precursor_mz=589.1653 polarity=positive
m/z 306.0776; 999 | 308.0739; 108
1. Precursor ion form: [2M+Na]+
2. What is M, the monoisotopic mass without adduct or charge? 283.0878
3. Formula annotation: C13H17NO4S
4. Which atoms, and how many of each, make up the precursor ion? C26H34N2NaO8S2+
5. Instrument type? Bruker timsTOF Pro 2
6. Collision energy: 40 eV
7. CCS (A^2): 241.4
